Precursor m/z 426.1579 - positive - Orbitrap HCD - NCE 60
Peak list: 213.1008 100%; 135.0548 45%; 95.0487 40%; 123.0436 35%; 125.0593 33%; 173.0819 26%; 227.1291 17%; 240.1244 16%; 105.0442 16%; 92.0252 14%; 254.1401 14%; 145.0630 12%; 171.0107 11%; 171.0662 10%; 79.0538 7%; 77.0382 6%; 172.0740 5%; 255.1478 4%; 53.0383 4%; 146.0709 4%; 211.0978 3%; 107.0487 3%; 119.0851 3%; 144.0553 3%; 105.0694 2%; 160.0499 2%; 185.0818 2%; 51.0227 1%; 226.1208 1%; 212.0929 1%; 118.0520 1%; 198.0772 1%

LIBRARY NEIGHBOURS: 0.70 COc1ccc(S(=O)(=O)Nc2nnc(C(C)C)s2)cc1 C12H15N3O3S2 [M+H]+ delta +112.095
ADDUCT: [M+H]+
CANDIDATE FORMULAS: C21H23N5O3S (-3.6 ppm), C20H31Cl2F2NS (-3.8 ppm), C13H31Cl2FN5O3P (-4.6 ppm); 83 CHNOPSFCl formulas within 5 ppm
FORMULA: C21H23N5O3S
FRAGMENTS: 240.1244 C13H14N5+, 227.1291 C13H15N4+, 95.0487 C6H7O+
RDBE: 13
GROUPS: methoxy, sulfonamide, benzene ring
SMILES: c12ccccc1n1c(CC(C)C)nnc1c(N(C)S(=O)(=O)c1ccc(OC)cc1)n2
